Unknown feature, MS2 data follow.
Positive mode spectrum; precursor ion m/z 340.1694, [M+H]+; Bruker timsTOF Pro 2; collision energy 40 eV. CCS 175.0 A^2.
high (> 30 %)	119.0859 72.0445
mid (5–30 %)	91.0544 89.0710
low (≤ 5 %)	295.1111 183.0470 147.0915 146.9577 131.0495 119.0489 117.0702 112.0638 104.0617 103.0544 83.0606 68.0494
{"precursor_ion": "C16H26N3O3S+", "formula": "C16H25N3O3S", "rdbe": "6", "smiles": "Cc1cc(C)c(S(=O)(=O)N2CCN(C(=O)N(C)C)CC2)c(C)c1"}
